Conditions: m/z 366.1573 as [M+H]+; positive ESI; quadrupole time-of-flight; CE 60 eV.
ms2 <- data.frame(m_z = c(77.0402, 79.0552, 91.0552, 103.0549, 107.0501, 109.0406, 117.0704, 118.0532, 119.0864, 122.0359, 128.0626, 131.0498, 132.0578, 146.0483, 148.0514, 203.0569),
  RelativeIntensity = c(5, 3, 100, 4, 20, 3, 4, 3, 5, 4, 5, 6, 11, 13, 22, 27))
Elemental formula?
C19H19N5O3
Proposed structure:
C=CCOc1ccccc1CNC(=O)c1cnn(-c2ccc(=O)[nH]n2)c1C
